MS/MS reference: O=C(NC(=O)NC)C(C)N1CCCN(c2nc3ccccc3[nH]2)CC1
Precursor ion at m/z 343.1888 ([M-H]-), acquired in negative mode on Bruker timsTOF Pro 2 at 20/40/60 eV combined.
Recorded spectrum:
131.048 (7) 132.056 (25)[C7H6N3-] 144.057 (6)[C8H6N3-] 158.072 (33)[C9H8N3-] 215.130 (7)[C12H15N4-]
241.145 (17)[C14H17N4-] 243.161 (2)[C14H19N4-] 286.167 (100)[C15H20N5O-]
Collision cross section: 185.7
